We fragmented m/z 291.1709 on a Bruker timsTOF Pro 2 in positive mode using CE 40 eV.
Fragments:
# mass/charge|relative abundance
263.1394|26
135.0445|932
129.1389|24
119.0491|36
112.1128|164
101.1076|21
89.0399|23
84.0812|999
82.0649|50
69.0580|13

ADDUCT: [M+H]+
CANDIDATE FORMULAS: C13H23FN2O4 (-1.9 ppm), C16H22N2O3 (+2.0 ppm), C14H24F2N2S (+2.7 ppm), C14H27O4P (-3.7 ppm), C14H19FN6 (-6.5 ppm); 14 CHNOPSFCl formulas within 10 ppm
FORMULA: C16H22N2O3
FRAGMENTS: 135.0445 C8H7O2+; 119.0491 C8H7O+; 112.1128 C7H14N+; 84.0812 C5H10N+; 82.0649 C5H8N+
SMILES: CC1C(N(C)C)CCN1C(=O)Cc1cccc(C(=O)O)c1
NAME: 3-{2-[3-(dimethylamino)-2-methylpyrrolidin-1-yl]-2-oxoethyl}benzoic acid
